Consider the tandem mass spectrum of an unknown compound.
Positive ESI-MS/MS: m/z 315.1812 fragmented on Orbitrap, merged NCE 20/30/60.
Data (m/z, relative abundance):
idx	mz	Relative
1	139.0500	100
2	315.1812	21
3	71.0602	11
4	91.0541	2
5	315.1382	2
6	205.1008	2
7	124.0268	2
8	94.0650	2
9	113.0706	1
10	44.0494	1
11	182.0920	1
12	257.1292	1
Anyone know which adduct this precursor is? [M+H]+. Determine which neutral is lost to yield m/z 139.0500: C11H16N2. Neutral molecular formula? C17H22N4O2. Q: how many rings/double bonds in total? 9. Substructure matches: amide, methoxy, tertiary amine, benzene ring, piperazine, pyrazole. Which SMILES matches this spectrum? COc1nn(C)cc1C(=O)N1CCN(Cc2ccccc2)CC1.
